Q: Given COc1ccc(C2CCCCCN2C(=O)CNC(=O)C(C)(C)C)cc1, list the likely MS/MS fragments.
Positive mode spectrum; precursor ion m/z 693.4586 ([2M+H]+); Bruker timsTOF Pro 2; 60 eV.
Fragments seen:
strong (>30%): 206.1547 [C13H20NO+]
medium (5-30%): 121.0657 [C8H9O+] 142.0868 [C7H12NO2+] 189.1298
weak (<5%): 114.0917 [C6H12NO+] 329.2240 [C20H29N2O2+]
CCS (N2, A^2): 258.0
